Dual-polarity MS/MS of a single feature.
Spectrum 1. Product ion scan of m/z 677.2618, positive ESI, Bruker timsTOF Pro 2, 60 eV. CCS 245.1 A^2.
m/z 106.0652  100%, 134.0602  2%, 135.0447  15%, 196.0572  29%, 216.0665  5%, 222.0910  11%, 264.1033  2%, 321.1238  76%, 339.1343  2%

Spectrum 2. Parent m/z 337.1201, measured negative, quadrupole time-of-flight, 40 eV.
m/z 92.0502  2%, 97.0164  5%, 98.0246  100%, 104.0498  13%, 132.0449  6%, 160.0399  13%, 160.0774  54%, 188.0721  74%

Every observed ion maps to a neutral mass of 338.1273 from 677.2618 as [2M+H]+; 338.1274 from 337.1201 as [M-H]-.
Elemental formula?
C19H18N2O4
Annotate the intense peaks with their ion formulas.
from the [2M+H]+ precursor, 321.1238 C19H17N2O3+; 216.0665 C12H10NO3+; 135.0447 C8H7O2+; 106.0652 C7H8N+
Report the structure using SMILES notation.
O=C(O)c1ccc(CNC(=O)C2CC(=O)N(c3ccccc3)C2)cc1
